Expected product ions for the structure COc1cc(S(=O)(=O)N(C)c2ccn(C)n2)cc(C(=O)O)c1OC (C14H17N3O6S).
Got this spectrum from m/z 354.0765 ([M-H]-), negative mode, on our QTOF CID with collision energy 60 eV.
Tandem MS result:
strong (>30%): 95.0492 110.0726 [C5H8N3-]
medium (5-30%): 92.0262 [C4H2N3-]
weak (<5%): 63.9631 [O2S-] 94.0412 [C4H4N3-] 105.0347 [C7H5O-] 107.0505 [C7H7O-] 171.0126 [C7H7O3S-]
